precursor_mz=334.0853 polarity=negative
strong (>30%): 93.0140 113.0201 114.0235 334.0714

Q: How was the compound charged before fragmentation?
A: [M+Cl]-
Q: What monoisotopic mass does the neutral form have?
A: 299.1158
Q: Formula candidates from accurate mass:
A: C17H17NO4 (+0.5 ppm), C12H20F3NO2S (-2.6 ppm), C11H23Cl2N3O2 (-2.8 ppm), C11H18N5O3P (+3.9 ppm), C18H13N5 (-4.0 ppm); 16 CHNOPSFCl formulas within 5 ppm
Q: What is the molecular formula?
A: C17H17NO4
Q: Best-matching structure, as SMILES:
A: OC1COCC(N2c3ccccc3Oc3ccccc32)C1O
Q: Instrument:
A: Orbitrap ID-X
Q: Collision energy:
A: stepped or merged NCE 15/20/60
